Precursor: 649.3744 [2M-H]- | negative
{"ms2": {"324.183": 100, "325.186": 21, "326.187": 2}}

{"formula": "C18H23N5O", "instrument": "Bruker timsTOF Pro 2", "collision_energy": "20 eV", "ccs": "254.0"}
